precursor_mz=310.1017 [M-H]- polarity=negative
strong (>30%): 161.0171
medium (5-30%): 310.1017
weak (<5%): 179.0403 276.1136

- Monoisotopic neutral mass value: 311.1092
- Chemical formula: C17H17N3OS
- Output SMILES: Cc1ccc(NC(=O)CSCc2nc3ccccc3[nH]2)cc1
- Instrument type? Orbitrap ID-X
- Collision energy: NCE 20%
